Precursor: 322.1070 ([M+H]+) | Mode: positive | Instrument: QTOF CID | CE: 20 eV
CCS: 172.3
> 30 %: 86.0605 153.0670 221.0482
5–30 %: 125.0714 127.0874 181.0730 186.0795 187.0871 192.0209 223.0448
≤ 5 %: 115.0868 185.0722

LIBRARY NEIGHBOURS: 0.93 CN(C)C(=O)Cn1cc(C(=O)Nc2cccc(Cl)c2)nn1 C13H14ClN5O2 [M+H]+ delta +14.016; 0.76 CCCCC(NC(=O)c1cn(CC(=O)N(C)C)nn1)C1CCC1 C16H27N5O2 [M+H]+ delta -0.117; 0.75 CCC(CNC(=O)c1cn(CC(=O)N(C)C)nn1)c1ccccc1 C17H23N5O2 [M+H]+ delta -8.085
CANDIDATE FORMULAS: C14H16ClN5O2 (+1.5 ppm), C14H24ClNOS2 (+2.9 ppm), C12H20NO7P (+6.2 ppm); 63 CHNOPSFCl formulas within 10 ppm
FORMULA: C14H16ClN5O2
FRAGMENTS: 86.0605 C4H8NO+
SMILES: Cc1ccc(NC(=O)c2cn(CC(=O)N(C)C)nn2)cc1Cl
